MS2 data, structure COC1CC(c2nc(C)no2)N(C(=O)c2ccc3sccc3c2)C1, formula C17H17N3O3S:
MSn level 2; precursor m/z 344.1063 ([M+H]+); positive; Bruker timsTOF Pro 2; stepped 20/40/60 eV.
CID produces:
89.039 5
133.012 43
161.007 100
344.107 3
CCS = 179.1
